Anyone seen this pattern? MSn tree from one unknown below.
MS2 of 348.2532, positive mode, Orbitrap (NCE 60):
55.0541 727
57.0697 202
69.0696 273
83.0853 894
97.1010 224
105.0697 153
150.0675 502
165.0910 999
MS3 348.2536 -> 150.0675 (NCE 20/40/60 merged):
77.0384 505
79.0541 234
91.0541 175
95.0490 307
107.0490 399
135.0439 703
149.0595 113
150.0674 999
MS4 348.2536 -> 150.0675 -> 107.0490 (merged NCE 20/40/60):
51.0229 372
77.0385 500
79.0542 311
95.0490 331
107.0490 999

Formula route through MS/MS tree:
C21H34NO3+ -(C12H24NO)-> C9H10O2+ -(C2H3O)-> C7H7O+
adduct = [M+H]+
formula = C21H33NO3
smiles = CCCCC1CCC(C(=O)NCCc2ccc(OC)c(OC)c2)CC1
